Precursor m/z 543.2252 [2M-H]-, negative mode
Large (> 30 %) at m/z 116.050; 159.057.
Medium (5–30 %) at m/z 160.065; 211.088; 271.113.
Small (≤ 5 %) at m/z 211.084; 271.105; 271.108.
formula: C15H16N2O3
fragments: 211.088 C13H11N2O-; 159.057 C9H7N2O-; 116.050 C8H6N-
smiles: N(C(=O)c1ccc(CC#N)cc1)C(CC(=O)O)C1CC1
instrument: Bruker timsTOF Pro 2
collision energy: 60 eV
ccs: 227.1
